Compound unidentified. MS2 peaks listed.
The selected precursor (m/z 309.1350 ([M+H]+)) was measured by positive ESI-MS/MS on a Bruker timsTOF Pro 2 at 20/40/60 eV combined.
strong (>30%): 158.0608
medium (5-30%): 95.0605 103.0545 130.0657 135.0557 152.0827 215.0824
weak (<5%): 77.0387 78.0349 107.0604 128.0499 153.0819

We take [M+H]+, so the intact neutral weighs 309.1350 - 1.0073 = 308.1277 Da.
35 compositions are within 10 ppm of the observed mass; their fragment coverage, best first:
C14H17FN4O3 -2.4 ppm, 100%
C15H21N2O3P -4.1 ppm, 100%
C17H16N4O2 +1.3 ppm, 99%
Equal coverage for C17H16N4O2 and C14H17FN4O3 in the MS/MS; the formula we report is C17H16N4O2 (+1.3 ppm, RDBE 12).
Fragment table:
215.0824 C12H11N2O2+, loss of C5H6N2
158.0608 C10H8NO+, loss of C7H9N3O
152.0827 C7H10N3O+, loss of C10H7NO
135.0557 C7H7N2O+, loss of C10H10N2O
130.0657 C9H8N+, loss of C8H9N3O2; indolylmethyl (quinolinium)
95.0605 C5H7N2+, loss of C12H10N2O2
77.0387 C6H5+, loss of C11H12N4O2; phenyl
Portions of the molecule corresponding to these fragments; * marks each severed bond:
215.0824 *C(=O)CNC(=O)c1c(C)[nH]c2ccccc12
158.0608 *C(=O)c1c(C)[nH]c2ccccc12
152.0827 *NCC(=O)Nc1ccccn1
135.0557 *CC(=O)Nc1ccccn1
Spectrum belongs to 2-[(2-methyl-1H-indol-3-yl)formamido]-N-(pyridin-2-yl)acetamide (C17H16N4O2); structure given as Cc1[nH]c2ccccc2c1C(=O)NCC(=O)Nc1ccccn1.
